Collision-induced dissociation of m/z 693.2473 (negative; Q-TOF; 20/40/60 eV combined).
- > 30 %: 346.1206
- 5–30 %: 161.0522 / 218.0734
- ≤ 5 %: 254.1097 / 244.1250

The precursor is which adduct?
[2M-H]-
Formula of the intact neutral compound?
C17H18FN3O4
Assign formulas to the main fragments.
346.1206 C17H17FN3O4-; 218.0734 C11H9FN3O-; 161.0522 C9H6FN2-
Proposed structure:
O=C(O)CN(C(=O)c1ccn(-c2ccc(F)cc2)n1)C1CCOCC1
